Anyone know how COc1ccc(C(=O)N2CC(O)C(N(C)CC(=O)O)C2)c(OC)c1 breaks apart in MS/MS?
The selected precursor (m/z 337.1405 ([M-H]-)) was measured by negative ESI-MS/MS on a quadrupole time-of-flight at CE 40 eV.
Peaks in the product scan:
major [30-100%]: 146.025, 147.033, 162.056, 175.028, 190.051. moderate [5-30%]: 84.009, 92.027, 107.050, 148.017, 160.040, 172.040, 173.048, 201.043, 207.054, 216.067, 222.077.
